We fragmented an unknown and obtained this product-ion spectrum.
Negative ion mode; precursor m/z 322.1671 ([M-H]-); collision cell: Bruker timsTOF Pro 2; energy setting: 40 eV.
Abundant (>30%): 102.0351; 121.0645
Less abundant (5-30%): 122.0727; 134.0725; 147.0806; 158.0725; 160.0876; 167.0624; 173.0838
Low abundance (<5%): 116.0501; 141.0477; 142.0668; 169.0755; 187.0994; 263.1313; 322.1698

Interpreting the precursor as [M-H]- gives M = 322.1671 + 1.0073, i.e. 323.1744 Da.
Entry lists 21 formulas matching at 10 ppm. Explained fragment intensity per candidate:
C18H21N5O -0.7 ppm, 99%
C15H22FN5O2 -4.3 ppm, 96%
C16H26N3O2P -5.8 ppm, 96%
Preferred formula C18H21N5O -- -0.7 ppm, RDBE 11, strongest fragment support.
Peak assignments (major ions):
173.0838 C9H9N4-, loss of C9H11NO
167.0624 C11H7N2-, loss of C7H13N3O
160.0876 C9H10N3-, loss of C9H10N2O
158.0725 C9H8N3-, loss of C9H12N2O
147.0806 C10H11O-, loss of C8H9N5
141.0477 C9H5N2-, loss of C9H15N3O
134.0725 C7H8N3-, loss of C11H12N2O
122.0727 C6H8N3-, loss of C12H12N2O
102.0351 C7H4N-, loss of C11H16N4O
Everything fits 3-{[(2S,4R)-2-(3-cyclopropyl-1H-1,2,4-triazol-5-yl)-4-methoxypyrrolidin-1-yl]methyl}benzonitrile, C18H21N5O, SMILES COC1CC(c2nc(C3CC3)n[nH]2)N(Cc2cccc(C#N)c2)C1.
